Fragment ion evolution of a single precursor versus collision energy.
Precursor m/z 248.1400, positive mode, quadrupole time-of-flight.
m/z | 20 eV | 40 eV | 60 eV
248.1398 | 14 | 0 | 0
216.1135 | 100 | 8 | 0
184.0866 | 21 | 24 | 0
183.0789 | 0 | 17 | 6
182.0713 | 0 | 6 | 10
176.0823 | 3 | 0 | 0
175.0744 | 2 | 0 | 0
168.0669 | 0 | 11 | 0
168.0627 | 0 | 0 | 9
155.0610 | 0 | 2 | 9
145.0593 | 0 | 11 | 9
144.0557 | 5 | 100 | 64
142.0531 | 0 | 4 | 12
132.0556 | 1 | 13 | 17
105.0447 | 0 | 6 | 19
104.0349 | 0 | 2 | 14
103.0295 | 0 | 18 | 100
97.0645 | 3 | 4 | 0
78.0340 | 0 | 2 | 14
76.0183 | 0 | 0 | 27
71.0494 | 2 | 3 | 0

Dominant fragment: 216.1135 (C12H14N3O+) at low energy, 103.0295 (C6H3N2+) at high energy.
Ionized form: [M+H]+
Annotate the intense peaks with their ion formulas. 216.1135 C12H14N3O+; 184.0866 C11H10N3+; 168.0669 C11H8N2+; 144.0557 C8H6N3+; 142.0531 C9H6N2+; 132.0556 C7H6N3+; 105.0447 C6H5N2+; 103.0295 C6H3N2+
Which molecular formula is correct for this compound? C13H17N3O2
Inferred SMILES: COCC1CC(OC)CN1c1ncccc1C#N
